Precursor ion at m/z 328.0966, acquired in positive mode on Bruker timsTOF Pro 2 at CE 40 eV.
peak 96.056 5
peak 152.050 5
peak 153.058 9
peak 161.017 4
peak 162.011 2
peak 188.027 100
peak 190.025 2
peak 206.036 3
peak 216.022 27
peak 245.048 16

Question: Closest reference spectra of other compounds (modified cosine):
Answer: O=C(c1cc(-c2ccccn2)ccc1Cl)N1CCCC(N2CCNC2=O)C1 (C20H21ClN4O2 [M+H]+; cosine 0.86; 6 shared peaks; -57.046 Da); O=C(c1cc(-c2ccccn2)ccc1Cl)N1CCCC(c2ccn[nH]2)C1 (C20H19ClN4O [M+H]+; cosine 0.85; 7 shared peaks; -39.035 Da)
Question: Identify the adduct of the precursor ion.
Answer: [M+H]+
Question: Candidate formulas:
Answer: C16H14ClN5O (+1.9 ppm), C8H18ClN7O3S (+3.9 ppm), C9H16F2N5O4P (-4.5 ppm); 66 CHNOPSFCl formulas within 10 ppm
Question: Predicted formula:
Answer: C16H14ClN5O
Question: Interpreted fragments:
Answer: 245.048 C13H10ClN2O+, 216.022 C12H7ClNO+, 188.027 C11H7ClN+, 153.058 C11H7N+, 152.050 C11H6N+, 96.056 C4H6N3+
Question: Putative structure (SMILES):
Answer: c1cc(-c2cncc(C(=O)NCc3nncn3C)c2)ccc1Cl
